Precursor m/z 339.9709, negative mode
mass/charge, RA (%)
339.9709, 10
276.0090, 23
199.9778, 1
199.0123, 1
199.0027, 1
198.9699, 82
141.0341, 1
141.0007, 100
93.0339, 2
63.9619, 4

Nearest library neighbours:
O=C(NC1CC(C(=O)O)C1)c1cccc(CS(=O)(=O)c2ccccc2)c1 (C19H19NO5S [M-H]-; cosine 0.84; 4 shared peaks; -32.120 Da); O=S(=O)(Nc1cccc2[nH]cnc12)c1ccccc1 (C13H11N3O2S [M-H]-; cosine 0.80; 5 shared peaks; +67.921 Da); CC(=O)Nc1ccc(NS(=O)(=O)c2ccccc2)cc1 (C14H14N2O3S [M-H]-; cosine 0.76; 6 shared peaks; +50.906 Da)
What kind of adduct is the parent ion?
[M-H]-
Molecular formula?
C13H9Cl2N3O2S
Any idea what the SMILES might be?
O=S(=O)(Nc1nc2cc(Cl)c(Cl)cc2[nH]1)c1ccccc1
Instrument:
Orbitrap ID-X
CE:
45% (normalized)
